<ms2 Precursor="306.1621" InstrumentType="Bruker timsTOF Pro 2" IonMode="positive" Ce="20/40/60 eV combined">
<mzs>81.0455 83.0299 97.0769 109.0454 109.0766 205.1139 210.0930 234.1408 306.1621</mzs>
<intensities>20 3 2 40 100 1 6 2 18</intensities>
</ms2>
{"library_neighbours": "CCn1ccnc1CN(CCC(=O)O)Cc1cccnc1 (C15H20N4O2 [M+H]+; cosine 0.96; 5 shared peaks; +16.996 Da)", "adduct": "[M+H]+", "formula": "C16H20FN3O2", "diagnostic_ions": "109.0454 = fluorobenzyl", "smiles": "CCn1ccnc1CN(CCC(=O)O)Cc1ccc(F)cc1"}
